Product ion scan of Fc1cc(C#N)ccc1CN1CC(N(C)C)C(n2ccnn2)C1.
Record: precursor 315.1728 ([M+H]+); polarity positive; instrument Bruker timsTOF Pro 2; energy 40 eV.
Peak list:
81.046(9.1)
83.061(9.6)
84.082(9.0)
96.069(17.0)
107.030(4.6)
109.077(3.1)
111.093(5.3)
112.100(2.7)
134.041(100.0)
177.083(4.3)
201.083(13.3)
203.098(2.9)
CCS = 177.5
